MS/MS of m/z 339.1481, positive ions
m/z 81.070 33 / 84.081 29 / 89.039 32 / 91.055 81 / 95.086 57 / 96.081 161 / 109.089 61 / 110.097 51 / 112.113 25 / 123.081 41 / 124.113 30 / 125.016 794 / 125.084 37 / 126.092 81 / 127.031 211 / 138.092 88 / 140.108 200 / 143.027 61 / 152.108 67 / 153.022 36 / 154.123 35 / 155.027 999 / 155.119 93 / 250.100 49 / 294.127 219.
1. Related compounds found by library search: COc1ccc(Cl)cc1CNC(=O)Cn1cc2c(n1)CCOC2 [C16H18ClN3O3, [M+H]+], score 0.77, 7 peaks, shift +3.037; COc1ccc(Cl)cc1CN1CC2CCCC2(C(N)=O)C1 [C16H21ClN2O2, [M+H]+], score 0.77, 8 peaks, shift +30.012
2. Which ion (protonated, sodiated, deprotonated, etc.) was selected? [M+H]+
3. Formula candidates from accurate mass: C17H23ClN2O3 (+3.3 ppm), C12H20F6N2O2 (-6.1 ppm), C18H18N4O3 (+8.7 ppm); 54 CHNOPSFCl formulas within 10 ppm
4. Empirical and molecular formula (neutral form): C17H23ClN2O3
5. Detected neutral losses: CH3NO (formamide (or NH3 + CO)) to 294.127
6. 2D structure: Cc1c(Cl)cccc1OCC(=O)N1CCCC(CCC(N)=O)C1
7. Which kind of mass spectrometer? Bruker timsTOF Pro 2
8. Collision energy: 40 eV
9. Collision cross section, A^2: 180.0
